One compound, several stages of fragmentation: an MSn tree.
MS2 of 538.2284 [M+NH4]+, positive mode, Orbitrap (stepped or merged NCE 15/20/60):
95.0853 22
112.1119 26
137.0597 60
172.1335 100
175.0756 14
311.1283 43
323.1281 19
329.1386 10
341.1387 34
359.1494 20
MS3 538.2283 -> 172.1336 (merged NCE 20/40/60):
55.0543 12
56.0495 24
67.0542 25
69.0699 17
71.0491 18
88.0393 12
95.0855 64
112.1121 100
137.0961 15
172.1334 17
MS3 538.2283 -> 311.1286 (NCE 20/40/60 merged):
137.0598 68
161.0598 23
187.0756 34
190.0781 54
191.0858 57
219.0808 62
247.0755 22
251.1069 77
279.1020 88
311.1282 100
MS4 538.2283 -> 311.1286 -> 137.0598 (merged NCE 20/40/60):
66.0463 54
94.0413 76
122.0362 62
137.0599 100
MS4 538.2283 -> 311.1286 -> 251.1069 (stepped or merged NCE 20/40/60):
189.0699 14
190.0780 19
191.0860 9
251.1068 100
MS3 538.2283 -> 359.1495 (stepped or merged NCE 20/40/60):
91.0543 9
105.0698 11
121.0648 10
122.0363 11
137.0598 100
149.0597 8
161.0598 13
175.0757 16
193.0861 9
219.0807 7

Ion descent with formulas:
C26H36NO11+ -(C7H17NO7)-> C19H19O4+ -(C11H10O2)-> C8H9O2+
C26H36NO11+ -(C7H17NO7)-> C19H19O4+ -(C2H4O2)-> C17H15O2+
C26H36NO11+ -(C6H13NO5)-> C20H23O6+
formula	C26H32O11
smiles	COc1cc(C2Oc3c(OC)cc(C=CCO)cc3C2CO)ccc1OC1OC(CO)C(O)C(O)C1O
name	Dehydrodiconiferyl alcohol 4-O-beta-D-glucopyranoside
